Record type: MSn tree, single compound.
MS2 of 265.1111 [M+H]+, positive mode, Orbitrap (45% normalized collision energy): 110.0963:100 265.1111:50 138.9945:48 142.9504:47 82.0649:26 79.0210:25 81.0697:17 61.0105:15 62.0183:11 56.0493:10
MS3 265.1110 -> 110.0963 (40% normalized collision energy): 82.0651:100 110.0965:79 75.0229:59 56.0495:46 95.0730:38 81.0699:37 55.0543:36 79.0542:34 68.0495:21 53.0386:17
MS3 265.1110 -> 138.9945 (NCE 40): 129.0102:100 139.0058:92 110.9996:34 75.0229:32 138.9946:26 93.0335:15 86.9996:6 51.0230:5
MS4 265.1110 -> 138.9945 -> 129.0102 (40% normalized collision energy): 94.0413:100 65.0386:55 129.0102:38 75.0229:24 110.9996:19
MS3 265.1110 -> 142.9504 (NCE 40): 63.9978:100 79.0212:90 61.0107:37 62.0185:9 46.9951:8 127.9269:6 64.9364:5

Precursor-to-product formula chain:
C14H18ClN2O+ -(C7H6ClNO)-> C7H12N+
C14H18ClN2O+ -(C7H14N2)-> C7H4ClO+
Q: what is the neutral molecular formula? C14H17ClN2O
Is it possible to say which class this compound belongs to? Benzoic acids and derivatives
Identify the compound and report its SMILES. O=C(NC1CN2CCC1CC2)c1ccc(Cl)cc1
